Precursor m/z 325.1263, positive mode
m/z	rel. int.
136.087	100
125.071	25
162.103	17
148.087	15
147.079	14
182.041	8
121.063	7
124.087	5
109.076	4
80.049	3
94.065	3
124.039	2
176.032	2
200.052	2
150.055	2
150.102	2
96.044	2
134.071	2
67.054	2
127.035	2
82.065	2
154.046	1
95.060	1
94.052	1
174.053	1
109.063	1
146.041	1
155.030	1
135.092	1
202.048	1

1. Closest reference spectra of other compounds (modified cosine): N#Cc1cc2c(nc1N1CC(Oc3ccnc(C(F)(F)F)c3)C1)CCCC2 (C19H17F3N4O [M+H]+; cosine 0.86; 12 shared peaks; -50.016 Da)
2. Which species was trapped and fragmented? [M+H]+
3. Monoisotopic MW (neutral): 324.1198
4. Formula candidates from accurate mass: C15H23F3S2 (-0.9 ppm), C9H17FN6O6 (-1.0 ppm), C15H15F3N4O (-2.4 ppm); 27 CHNOPSFCl formulas within 5 ppm
5. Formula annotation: C15H15F3N4O
6. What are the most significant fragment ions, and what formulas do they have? 182.041 C9H6F2NO+, 162.103 C9H12N3+, 148.087 C8H10N3+, 147.079 C8H9N3+, 136.087 C7H10N3+
7. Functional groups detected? pyridine, pyrimidine, trifluoromethyl
8. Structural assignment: CCc1cnc(N2CC(Oc3ccnc(C(F)(F)F)c3)C2)nc1
9. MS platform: Orbitrap ID-X
10. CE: NCE 60
